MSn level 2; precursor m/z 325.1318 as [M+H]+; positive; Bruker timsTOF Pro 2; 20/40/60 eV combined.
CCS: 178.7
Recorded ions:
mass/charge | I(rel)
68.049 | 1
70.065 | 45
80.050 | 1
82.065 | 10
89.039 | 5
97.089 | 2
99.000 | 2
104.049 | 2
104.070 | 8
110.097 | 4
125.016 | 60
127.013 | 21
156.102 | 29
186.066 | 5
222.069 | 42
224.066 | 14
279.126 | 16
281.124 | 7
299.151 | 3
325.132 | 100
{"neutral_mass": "324.1241", "precursor_ion": "C16H22ClN2O3+", "fragments": "279.126 C15H20ClN2O+; 222.069 C12H13ClNO+; 156.102 C8H14NO2+; 125.016 C7H6Cl+; 104.070 C4H10NO2+; 89.039 C7H5+; 82.065 C5H8N+; 70.065 C4H8N+", "neutral_losses": "CH2O2 (formic acid (or H2O + CO)) to 279.126", "diagnostic_ions": "125.016 = chlorobenzyl", "formula": "C16H21ClN2O3", "rdbe": "7", "groups": "carboxylic acid, amide, tertiary amine, benzene ring, aryl chloride", "smiles": "C1C(NC(=O)Cc2cccc(Cl)c2)CC1N(CC)CC(=O)O", "name": "2-({3-[2-(3-chlorophenyl)acetamido]cyclobutyl}(ethyl)amino)acetic acid"}
